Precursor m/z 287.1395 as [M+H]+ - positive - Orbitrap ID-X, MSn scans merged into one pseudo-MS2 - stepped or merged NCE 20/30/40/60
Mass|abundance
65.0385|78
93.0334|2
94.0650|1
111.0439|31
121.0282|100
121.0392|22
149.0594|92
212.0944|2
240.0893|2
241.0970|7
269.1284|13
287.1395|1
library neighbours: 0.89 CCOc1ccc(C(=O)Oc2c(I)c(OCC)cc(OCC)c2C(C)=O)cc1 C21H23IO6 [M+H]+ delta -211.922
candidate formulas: C11H21F3N2OS (-1.6 ppm), C16H18N2O3 (+1.7 ppm), C8H22N4O5S (+4.0 ppm); 16 CHNOPSFCl formulas within 5 ppm
formula: C16H18N2O3
fragments: 269.1284 C16H17N2O2+, 241.0970 C14H13N2O2+, 149.0594 C9H9O2+, 121.0392 C6H5N2O+, 121.0282 C7H5O2+, 65.0385 C5H5+
smiles: CCOc1ccc(C(=O)Nc2c(C)ccn(C)c2=O)cc1
